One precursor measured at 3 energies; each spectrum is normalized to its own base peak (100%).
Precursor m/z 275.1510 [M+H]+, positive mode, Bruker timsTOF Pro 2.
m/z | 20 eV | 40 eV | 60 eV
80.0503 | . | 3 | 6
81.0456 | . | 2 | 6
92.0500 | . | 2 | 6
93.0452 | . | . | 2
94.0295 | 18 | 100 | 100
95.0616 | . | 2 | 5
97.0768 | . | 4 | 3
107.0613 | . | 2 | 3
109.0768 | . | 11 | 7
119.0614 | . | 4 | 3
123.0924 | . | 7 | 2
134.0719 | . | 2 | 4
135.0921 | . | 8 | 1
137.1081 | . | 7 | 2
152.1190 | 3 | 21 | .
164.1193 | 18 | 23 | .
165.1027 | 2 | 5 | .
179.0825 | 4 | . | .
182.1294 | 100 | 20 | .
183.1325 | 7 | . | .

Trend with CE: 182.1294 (C9H16N3O+) dominant early, 94.0295 (C5H4NO+) dominant late.
Question: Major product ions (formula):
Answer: 182.1294 C9H16N3O+; 164.1193 C9H14N3+; 152.1190 C8H14N3+; 109.0768 C6H9N2+; 94.0295 C5H4NO+
Question: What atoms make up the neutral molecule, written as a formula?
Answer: C14H18N4O2
Question: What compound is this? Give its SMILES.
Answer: n1(CC)cc(C2OCCC2NC(=O)c2cc[nH]c2)cn1
